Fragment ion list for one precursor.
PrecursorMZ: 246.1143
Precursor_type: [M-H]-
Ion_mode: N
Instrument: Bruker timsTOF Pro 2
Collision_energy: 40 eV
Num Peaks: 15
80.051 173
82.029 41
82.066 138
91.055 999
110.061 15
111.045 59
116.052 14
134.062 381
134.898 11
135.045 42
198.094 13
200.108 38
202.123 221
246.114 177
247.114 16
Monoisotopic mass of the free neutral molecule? 247.1208. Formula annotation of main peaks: 202.123 C13H16NO-, 134.062 C8H8NO-, 91.055 C7H7-. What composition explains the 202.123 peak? C13H16NO-. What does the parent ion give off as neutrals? CO2 (carbon dioxide) to 202.123. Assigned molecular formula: C14H17NO3. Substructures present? carboxylic acid, amide, benzene ring. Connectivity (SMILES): Cc1ccc(C(=O)NC2CCC(C(=O)O)C2)cc1.
